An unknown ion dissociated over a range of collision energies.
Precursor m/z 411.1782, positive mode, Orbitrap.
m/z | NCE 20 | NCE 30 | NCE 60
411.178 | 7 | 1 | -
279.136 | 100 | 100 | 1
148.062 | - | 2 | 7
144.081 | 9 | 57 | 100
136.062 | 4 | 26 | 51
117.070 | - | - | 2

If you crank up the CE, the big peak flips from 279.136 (C15H15N6+) to 144.081 (C10H10N+).
Q: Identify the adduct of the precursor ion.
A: [M+H]+
Q: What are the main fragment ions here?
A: 279.136 C15H15N6+; 144.081 C10H10N+; 136.062 C5H6N5+
Q: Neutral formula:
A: C20H22N6O4
Q: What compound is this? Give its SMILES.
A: OCC1OC(n2cnc3c(NCCc4c[nH]c5ccccc45)ncnc32)C(O)C1O
Q: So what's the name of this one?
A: A2AR-agonist-1
